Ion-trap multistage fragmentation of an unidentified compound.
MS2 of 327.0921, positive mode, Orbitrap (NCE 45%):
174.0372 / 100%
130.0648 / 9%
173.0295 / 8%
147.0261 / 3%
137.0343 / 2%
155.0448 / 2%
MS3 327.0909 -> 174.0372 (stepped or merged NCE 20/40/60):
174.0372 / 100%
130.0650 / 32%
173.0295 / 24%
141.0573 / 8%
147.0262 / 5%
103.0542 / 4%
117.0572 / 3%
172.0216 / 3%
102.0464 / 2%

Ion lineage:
C16H15N4O2S+ -(C6H7N3O2)-> C10H8NS+
- What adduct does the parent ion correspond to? [M+H]+
- Determine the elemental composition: C16H14N4O2S
- What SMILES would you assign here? Cn1nc(C(=O)NCc2cccnc2-c2cccs2)ccc1=O
